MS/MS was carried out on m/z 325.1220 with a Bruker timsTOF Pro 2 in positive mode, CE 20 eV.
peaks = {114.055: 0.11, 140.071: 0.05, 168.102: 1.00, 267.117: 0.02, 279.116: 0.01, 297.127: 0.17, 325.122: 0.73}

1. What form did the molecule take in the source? [M+H]+
2. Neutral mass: 324.1144
3. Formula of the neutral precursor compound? C15H20N2O4S
4. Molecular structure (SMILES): O=C1OCCC1N1CCCC(NS(=O)(=O)c2ccccc2)C1
